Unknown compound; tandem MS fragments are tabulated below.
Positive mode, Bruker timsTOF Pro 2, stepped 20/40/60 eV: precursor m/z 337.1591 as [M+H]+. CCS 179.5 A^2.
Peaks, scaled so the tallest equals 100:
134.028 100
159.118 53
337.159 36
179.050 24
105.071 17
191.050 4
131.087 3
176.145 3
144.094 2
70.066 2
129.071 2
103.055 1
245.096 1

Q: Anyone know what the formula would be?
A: C17H24N2O3S
Q: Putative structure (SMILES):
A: Cc1ccc(C2CCCCN2C(=O)CN2CCCS2(=O)=O)cc1
